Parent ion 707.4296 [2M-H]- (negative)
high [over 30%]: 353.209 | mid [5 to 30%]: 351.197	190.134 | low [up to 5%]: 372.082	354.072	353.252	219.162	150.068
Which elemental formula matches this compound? C19H26N6O
Tentative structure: Cc1ncc(C(=O)N2CC(c3nc(C(C)C)n[nH]3)C(C3CC3)C2)c(C)n1
Instrument: Bruker timsTOF Pro 2
Collision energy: 60 eV
Collision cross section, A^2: 273.4
